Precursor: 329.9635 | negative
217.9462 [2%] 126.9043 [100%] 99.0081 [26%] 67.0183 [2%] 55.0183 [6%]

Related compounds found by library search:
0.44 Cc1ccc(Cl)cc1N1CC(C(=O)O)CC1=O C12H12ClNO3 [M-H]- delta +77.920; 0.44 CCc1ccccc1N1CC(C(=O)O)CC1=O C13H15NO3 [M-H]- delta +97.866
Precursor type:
[M-H]-
Deduce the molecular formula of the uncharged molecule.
C11H10INO3
Which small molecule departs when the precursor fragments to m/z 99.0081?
C7H6IN
Number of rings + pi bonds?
7
Any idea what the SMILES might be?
O=C(O)C1CC(=O)N(c2ccc(I)cc2)C1
Instrument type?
Orbitrap ID-X
Collision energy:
NCE 60
